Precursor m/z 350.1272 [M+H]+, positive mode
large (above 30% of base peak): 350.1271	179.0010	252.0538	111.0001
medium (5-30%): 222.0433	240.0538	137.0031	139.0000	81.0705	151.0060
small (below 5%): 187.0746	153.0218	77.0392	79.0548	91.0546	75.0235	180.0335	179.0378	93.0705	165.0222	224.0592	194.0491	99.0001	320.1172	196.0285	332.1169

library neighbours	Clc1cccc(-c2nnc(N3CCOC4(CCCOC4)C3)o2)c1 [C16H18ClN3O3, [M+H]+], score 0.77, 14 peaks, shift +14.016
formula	C17H20ClN3O3
precursor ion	C17H21ClN3O3+
smiles	Clc1cccc(-c2nnc(N3CCOC4(CCOCC4)CC3)o2)c1
instrument	Bruker timsTOF Pro 2
collision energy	stepped 20/40/60 eV
ccs	187.8
